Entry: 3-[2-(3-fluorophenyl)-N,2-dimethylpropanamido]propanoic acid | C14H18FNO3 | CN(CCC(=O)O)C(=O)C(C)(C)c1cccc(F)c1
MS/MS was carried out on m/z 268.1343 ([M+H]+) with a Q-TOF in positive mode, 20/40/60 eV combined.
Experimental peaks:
- s [30-100%]: 137.077; 109.046
- m [5-30%]: 104.072
- w [0-5%]: 83.030; 268.135; 208.114
CCS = 158.1
